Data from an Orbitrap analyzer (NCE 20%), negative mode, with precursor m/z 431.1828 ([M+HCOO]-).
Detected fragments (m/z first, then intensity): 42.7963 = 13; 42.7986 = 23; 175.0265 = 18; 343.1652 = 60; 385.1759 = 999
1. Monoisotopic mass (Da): 386.1842
2. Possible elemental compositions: C20H32FO2PS (+0.3 ppm), C13H28ClFN6O4 (+0.4 ppm), C21H26N2O5 (+1.1 ppm), C16H29F3N2O3S (-1.3 ppm); 41 CHNOPSFCl formulas within 5 ppm
3. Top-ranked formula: C21H26N2O5
4. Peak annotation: 385.1759 C21H25N2O5-, 343.1652 C19H23N2O4-
5. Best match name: Olodaterol
6. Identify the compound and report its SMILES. COc1ccc(CC(C)(C)NCC(O)c2cc(O)cc3c2OCC(=O)N3)cc1
